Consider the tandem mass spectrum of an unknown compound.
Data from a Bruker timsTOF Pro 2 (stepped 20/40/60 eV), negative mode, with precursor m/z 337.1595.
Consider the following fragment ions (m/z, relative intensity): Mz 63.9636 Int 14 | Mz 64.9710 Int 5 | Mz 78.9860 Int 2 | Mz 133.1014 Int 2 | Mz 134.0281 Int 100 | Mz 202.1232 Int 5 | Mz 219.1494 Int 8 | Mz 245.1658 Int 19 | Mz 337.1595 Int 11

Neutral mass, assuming [M-H]-: 337.1595 + 1.0073 = 338.1668 Da.
There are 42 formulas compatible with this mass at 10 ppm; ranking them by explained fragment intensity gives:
C17H26N2O3S +1.1 ppm, 100%
C11H27N6O2PS +4.1 ppm, 100%
C10H23FN8O2S +5.6 ppm, 100%
Tied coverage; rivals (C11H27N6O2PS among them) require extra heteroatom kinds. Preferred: C17H26N2O3S, +1.1 ppm, RDBE 6.
Fragments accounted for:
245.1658 C15H21N2O-, loss of C2H4O2S
219.1494 C13H19N2O-, loss of C4H6O2S
134.0281 C4H8NO2S-, loss of C13H17NO
64.9710 HO2S-, loss of C17H24N2O
63.9636 O2S-, loss of C17H25N2O
Structure: CC(NC(=O)N1CCS(=O)(=O)CC1)c1ccc(C(C)(C)C)cc1 (C17H26N2O3S).
